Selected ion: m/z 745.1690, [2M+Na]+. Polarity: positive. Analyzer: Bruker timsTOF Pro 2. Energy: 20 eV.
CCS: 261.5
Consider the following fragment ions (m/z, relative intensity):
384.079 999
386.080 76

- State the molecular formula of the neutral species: C17H16FN3O3S
